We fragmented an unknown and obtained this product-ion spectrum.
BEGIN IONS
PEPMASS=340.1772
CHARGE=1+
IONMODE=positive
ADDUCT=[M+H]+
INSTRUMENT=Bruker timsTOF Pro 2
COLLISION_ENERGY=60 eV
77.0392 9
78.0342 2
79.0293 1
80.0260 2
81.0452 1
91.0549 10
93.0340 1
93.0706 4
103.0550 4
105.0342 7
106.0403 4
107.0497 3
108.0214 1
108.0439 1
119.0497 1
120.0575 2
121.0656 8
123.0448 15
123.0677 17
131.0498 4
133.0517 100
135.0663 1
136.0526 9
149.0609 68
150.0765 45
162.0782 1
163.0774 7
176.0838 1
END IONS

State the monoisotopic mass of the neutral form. 339.1695. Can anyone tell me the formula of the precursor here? C18H22N5O2+. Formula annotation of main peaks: 150.0765 C6H8N5+; 149.0609 C9H9O2+; 133.0517 C6H5N4+; 123.0448 C7H7O2+; 91.0549 C7H7+. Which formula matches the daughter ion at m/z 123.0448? C7H7O2+. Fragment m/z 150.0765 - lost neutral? C12H14O2. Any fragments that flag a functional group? 77.0392 = phenyl. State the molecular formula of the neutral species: C18H21N5O2. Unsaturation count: 11. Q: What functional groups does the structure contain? aniline nitrogen, benzene ring, pyrazole, pyrimidine. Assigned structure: Cn1cc2c(NCC(C)(C)c3ccc4c(c3)OCCO4)ncnc2n1.
